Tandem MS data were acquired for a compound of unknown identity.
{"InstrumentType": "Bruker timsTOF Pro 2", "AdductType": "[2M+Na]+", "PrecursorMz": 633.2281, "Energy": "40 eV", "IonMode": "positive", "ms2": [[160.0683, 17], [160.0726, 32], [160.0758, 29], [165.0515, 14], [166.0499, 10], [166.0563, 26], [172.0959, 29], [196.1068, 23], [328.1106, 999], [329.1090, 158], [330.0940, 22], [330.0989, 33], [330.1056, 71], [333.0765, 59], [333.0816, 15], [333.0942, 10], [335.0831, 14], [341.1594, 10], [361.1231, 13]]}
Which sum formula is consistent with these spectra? C15H19N3O2S. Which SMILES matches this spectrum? C(=O)(NCc1csc(CC)n1)NC(CO)c1ccccc1.
